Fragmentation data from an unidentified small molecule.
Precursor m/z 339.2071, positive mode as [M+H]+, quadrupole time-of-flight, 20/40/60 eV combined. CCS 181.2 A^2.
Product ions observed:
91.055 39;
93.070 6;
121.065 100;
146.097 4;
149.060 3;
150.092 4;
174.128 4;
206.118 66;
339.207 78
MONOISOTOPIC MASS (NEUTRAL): 338.1994. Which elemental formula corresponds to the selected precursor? C21H27N2O2+. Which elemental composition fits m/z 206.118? C12H16NO2+. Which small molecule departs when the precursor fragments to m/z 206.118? C9H11N. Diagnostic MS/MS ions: 91.055 = benzyl/tropylium. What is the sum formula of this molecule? C21H26N2O2. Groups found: amide; methoxy; tertiary amine; benzene ring. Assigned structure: COc1ccccc1CC(=O)NCCCN1CCc2ccccc2C1.
